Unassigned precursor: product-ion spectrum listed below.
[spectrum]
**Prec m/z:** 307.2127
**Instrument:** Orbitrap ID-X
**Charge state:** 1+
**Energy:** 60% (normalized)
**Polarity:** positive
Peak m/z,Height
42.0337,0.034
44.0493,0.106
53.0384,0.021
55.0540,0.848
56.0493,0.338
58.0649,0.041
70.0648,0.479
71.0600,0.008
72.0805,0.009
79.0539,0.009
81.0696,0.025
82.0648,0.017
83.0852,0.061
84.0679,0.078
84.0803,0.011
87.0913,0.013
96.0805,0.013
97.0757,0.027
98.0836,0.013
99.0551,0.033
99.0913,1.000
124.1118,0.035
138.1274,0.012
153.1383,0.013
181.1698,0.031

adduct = [M+H]+
neutral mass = 306.2056
precursor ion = C16H27N4O2+
fragments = 99.0913 C5H11N2+; 70.0648 C4H8N+; 55.0540 C4H7+
formula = C16H26N4O2
rdbe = 6
groups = amide; tertiary amine; piperazine
smiles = Cc1cc(NC(=O)CN2CCN(CC3(C)CCC3)CC2)no1
